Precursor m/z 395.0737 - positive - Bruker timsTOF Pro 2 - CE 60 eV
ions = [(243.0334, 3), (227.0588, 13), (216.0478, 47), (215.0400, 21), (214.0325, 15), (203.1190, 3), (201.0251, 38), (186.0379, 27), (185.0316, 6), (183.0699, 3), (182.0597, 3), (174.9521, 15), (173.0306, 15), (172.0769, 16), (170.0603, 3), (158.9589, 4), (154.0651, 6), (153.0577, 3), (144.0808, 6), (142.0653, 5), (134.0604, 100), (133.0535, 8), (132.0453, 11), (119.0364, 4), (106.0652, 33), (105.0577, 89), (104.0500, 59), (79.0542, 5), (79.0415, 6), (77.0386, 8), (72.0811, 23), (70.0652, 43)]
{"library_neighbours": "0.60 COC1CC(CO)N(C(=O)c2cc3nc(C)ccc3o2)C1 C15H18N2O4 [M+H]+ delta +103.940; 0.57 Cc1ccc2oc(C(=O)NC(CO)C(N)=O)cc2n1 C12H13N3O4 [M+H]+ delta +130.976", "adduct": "[M+H]+", "candidate_formulas": "C10H15F4N4O6P (-0.3 ppm), C17H18N2O5S2 (+1.8 ppm), C17H11ClN8O2 (-7.4 ppm); 220 CHNOPSFCl formulas within 10 ppm", "formula": "C17H18N2O5S2", "fragments": "134.0604 C8H8NO+, 106.0652 C7H8N+, 105.0577 C7H7N+, 104.0500 C7H6N+, 70.0652 C4H8N+", "diagnostic_ions": "77.0386 = phenyl, 70.0652 = pyrrolinium (proline/pyrrolidine immonium)", "rdbe": "10", "smiles": "Cc1cccc(C(=O)N2CCCC2)c1NS(=O)(=O)c1csc(C(=O)O)c1"}
